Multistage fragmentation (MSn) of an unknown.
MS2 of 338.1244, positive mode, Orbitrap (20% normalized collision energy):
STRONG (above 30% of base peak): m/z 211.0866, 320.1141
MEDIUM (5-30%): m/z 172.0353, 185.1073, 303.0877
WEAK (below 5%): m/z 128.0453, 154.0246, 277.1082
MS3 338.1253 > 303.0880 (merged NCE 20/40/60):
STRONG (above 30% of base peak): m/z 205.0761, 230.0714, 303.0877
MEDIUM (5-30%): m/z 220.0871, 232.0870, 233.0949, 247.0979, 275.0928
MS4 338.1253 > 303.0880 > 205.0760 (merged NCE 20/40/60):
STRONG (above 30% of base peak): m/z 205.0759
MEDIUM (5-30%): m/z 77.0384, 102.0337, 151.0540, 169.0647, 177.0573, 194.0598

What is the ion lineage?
C17H16N5O3+ -(H5NO)-> C17H11N4O2+
Adduct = [M+H]+
Formula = C17H15N5O3
Smiles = Nc1c(C(=O)Nc2ccccc2Nc2ccccc2)[nH]c(=O)[nH]c1=O
